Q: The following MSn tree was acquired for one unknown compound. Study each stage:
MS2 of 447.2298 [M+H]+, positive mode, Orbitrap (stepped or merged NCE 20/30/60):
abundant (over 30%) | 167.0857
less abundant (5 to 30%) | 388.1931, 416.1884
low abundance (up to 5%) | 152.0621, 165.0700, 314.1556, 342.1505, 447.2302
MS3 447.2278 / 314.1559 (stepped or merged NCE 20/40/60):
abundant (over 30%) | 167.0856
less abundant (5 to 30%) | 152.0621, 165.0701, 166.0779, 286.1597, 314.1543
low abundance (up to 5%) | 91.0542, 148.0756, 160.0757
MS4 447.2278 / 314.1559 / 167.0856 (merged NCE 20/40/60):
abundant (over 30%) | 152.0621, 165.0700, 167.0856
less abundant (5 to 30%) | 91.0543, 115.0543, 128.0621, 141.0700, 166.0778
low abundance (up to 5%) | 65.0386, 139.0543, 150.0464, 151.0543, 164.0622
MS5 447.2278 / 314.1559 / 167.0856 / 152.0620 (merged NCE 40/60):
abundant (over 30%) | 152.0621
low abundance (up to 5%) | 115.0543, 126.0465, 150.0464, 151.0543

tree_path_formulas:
C27H31N2O4+, minus C5H11NO3 gives C22H20NO+, minus C9H9NO gives C13H11+, minus CH3 gives C12H8+
Question: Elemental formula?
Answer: C27H30N2O4
Question: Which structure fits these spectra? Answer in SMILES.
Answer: CNC(=O)CC1C(=O)N(Cc2ccc(-c3ccccc3)cc2)C2=CCCCC21C(=O)OCC
Question: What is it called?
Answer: Fumarate hydratase-IN-1
